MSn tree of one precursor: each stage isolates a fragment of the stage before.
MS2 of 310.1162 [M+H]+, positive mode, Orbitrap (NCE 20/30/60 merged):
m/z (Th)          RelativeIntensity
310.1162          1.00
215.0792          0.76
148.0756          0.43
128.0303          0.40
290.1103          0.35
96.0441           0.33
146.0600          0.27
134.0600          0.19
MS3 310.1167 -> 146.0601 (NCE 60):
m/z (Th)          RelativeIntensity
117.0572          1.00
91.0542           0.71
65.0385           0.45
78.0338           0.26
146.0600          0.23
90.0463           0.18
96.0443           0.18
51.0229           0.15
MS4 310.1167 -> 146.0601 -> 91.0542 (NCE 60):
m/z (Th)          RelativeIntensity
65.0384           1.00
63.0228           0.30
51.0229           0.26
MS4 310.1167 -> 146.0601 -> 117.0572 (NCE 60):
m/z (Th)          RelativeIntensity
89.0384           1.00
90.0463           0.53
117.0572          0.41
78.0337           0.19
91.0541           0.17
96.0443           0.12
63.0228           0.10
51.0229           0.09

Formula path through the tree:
C15H15F3N3O+ -(C6H7F3N2)-> C9H8NO+ -(C2HNO)-> C7H7+
C15H15F3N3O+ -(C6H7F3N2)-> C9H8NO+ -(CHO)-> C8H7N+
{"formula": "C15H14F3N3O", "smiles": "FC(F)(F)c1cccnc1N1CC(COc2cccnc2)C1"}
